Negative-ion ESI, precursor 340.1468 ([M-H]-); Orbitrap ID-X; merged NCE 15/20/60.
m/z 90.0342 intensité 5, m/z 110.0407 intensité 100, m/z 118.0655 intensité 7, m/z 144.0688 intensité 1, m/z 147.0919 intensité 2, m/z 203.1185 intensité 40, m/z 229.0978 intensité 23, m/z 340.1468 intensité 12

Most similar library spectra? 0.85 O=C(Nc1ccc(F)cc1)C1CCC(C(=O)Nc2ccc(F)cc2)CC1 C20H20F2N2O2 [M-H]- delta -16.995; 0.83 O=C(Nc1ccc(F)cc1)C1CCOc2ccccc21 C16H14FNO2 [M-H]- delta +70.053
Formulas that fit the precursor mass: C19H20FN3O2 (+0.4 ppm), C10H23N5O8 (-1.7 ppm), C14H21ClFN7 (+2.9 ppm), C14H20F5N3O (+4.2 ppm), C11H27N5O3S2 (-4.3 ppm); 23 CHNOPSFCl formulas within 5 ppm
Which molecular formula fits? C19H20FN3O2
Fragment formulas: 229.0978 C13H13N2O2-, 203.1185 C12H15N2O-, 118.0655 C8H8N-, 110.0407 C6H5FN-, 90.0342 C6H4N-
What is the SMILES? CCC(=O)N1CCc2ccc(NC(=O)Nc3ccccc3F)cc2C1
